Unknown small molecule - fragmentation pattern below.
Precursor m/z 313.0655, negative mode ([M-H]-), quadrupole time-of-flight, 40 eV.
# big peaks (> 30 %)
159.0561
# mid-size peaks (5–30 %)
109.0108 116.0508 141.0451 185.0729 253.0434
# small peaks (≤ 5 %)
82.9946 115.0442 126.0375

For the [M-H]- case the neutral comes to 313.0655 + 1.0073 = 314.0728 Da.
69 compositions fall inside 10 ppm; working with C16H14N2O3S (+0.8 ppm; RDBE 11).
The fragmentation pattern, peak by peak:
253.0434 C14H9N2OS-, loss of acetic acid (C2H4O2)
185.0729 C11H9N2O-, loss of C5H4O2S
159.0561 C9H7N2O-, loss of C7H6O2S
141.0451 C9H5N2-, loss of C7H8O3S
116.0508 C8H6N-, loss of C8H7NO3S
115.0442 C8H5N-, loss of C8H8NO3S
109.0108 C6H5S-, loss of C10H8N2O3
82.9946 C4H3S-, loss of C12H10N2O3
Top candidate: 3-[(1H-indol-6-yl)formamido]-3-(thiophen-2-yl)propanoic acid, C16H14N2O3S, SMILES C(CC(=O)O)(NC(=O)c1ccc2cc[nH]c2c1)c1cccs1
